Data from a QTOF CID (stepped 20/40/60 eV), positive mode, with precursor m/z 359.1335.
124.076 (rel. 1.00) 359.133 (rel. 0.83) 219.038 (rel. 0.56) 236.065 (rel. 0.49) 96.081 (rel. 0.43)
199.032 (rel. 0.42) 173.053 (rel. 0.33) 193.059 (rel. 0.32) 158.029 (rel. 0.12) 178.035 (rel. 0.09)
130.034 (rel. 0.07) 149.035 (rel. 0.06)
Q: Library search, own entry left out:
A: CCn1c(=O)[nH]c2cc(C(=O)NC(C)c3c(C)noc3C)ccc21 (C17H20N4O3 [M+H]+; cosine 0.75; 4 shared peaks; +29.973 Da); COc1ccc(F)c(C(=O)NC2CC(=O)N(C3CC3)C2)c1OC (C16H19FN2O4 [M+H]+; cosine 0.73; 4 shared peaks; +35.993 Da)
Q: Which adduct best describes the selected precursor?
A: [M+H]+
Q: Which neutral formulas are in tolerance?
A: C16H21F2N2O3P (+1.2 ppm), C15H17F3N4O3 (+2.6 ppm), C13H19F5N4S (+3.3 ppm), C13H22N6O2S2 (+4.6 ppm), C13H26O9S (-9.9 ppm); 88 CHNOPSFCl formulas within 10 ppm
Q: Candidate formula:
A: C15H17F3N4O3
Q: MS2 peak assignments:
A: 236.065 C8H9F3N3O2+, 219.038 C8H6F3N2O2+, 96.081 C6H10N+
Q: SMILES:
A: FC(F)(F)c1cc(OC)c(NC(=O)NC2CC(=O)N(C3CC3)C2)cn1
